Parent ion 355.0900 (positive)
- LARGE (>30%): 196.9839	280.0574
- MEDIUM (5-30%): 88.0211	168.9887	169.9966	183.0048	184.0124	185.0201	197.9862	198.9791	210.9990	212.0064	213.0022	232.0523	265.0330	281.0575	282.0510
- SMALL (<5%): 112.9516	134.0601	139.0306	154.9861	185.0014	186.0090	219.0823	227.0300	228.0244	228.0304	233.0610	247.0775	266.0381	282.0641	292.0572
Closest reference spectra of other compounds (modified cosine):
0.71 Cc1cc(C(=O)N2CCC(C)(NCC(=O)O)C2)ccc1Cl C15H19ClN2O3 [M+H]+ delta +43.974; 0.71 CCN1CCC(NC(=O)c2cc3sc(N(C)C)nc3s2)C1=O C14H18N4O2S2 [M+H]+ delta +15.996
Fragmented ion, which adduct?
[M+H]+
Neutral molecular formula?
C14H18N4O3S2
What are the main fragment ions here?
280.0574 C12H14N3OS2+; 210.9990 C8H7N2OS2+; 196.9839 C7H5N2OS2+; 183.0048 C7H7N2S2+; 168.9887 C6H5N2S2+
What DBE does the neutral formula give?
8
Enter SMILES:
C(N)(=O)C1(NC(=O)c2cc3sc(N(C)C)nc3s2)CCOCC1
Which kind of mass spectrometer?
Bruker timsTOF Pro 2
CE:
60 eV
CCS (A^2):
188.6
